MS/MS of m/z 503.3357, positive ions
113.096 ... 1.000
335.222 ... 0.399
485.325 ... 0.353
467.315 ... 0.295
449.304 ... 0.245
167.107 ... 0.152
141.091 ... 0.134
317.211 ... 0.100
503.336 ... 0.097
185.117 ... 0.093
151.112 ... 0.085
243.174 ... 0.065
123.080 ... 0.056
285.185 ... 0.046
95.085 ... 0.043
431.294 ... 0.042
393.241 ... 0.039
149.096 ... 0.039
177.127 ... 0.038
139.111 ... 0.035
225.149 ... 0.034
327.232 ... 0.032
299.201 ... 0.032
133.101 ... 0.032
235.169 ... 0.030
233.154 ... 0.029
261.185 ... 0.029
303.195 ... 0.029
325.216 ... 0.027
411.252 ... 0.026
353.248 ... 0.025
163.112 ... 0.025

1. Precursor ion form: [M+H-H2O]+
2. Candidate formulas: C31H47ClF2N2 (-1.1 ppm), C30H48O7 (-2.0 ppm), C17H46FN10O5P (+3.0 ppm); 52 CHNOPSFCl formulas within 5 ppm
3. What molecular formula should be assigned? C30H48O7
4. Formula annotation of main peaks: 485.325 C30H45O5+, 467.315 C30H43O4+, 449.304 C30H41O3+, 335.222 C20H31O4+, 317.211 C20H29O3+, 167.107 C10H15O2+, 141.091 C8H13O2+, 113.096 C7H13O+
5. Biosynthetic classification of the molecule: Terpenoids > Triterpenoids
6. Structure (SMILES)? CC(C)(O)CCC(=O)C(C)(O)C1C(O)CC2(C)C3CC=C4C(CC(O)C(O)C4(C)C)C3(C)C(=O)CC12C
7. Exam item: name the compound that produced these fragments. Cucurbitacin IIb
8. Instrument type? Orbitrap ID-X
9. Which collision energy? NCE 20%
